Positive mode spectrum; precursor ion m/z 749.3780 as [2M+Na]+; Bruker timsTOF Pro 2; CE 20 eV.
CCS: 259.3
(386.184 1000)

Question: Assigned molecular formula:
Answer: C22H25N3O2
Question: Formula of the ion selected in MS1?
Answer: C44H50N6NaO4+
Question: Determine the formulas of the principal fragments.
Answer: 386.184 C22H25N3NaO2+
